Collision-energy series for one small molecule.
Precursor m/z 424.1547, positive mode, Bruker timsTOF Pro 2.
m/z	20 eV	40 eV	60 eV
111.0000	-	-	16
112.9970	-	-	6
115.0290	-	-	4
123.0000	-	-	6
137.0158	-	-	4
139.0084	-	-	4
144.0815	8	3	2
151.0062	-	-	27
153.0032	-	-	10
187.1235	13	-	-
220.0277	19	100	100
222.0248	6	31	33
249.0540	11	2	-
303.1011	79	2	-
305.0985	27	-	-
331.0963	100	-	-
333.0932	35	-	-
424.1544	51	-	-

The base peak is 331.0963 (C16H16ClN4O2+) when the collision energy is low and 220.0277 (C10H7ClN3O+) when it is high.
adduct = [M+H]+
fragments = 331.0963 C16H16ClN4O2+, 303.1011 C15H16ClN4O+, 249.0540 C11H10ClN4O+, 220.0277 C10H7ClN3O+, 187.1235 C12H15N2+, 111.0000 C6H4Cl+
formula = C22H22ClN5O2
smiles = Cc1nn(-c2cccc(Cl)c2)nc1C(=O)N1CCC(C(=O)Nc2ccccc2)CC1
